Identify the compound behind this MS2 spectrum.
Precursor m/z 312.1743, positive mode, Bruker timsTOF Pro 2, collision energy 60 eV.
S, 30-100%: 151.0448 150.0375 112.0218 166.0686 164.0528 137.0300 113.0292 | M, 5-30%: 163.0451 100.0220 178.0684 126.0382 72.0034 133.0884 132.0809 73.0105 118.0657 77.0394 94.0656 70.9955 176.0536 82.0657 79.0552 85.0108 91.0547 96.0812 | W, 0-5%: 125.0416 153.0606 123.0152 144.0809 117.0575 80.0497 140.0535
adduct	[M+H]+
neutral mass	311.1667
precursor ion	C15H26N3O2S+
formula	C15H25N3O2S
smiles	Cc1csc(CC2(O)CCN(C(=O)N(C)C(C)C)CC2)n1
